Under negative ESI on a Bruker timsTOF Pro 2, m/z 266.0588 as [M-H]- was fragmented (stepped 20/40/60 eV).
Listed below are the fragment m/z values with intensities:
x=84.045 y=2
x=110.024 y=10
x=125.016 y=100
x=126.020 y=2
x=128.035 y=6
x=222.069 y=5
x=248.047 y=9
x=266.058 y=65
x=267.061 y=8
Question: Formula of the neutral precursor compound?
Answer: C13H14ClNO3
Question: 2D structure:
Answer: O=C(O)C1CC1C(=O)NCCc1ccccc1Cl
